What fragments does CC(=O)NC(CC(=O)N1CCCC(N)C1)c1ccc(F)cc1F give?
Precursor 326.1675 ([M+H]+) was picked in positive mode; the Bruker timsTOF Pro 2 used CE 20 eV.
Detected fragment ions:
326.168  100
101.108  34
267.131  28
226.068  25
84.081  25
184.057  21
127.087  13
167.031  11
250.104  9
142.046  4
284.157  4
99.092  2
